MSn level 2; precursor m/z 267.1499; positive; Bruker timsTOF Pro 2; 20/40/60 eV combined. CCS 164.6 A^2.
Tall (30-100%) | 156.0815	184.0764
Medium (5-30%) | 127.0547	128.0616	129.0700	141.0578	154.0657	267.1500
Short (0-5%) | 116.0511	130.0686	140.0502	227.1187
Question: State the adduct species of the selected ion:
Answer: [M+H]+
Question: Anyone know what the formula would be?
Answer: C17H18N2O
Question: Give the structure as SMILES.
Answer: O=C(c1cc(C)cc2c(C)ccnc12)N(C)C(C)C#C
